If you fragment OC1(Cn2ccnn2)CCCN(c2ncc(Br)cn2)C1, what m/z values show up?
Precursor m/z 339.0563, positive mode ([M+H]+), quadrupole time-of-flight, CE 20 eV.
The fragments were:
[240.0135] 34 "C9H11BrN3+"
[252.0135] 87 "C10H11BrN3+"
[270.0229] 14 "C10H13BrN3O+"
[321.0461] 16 "C12H14BrN6+"
[339.0565] 100 "C12H16BrN6O+"
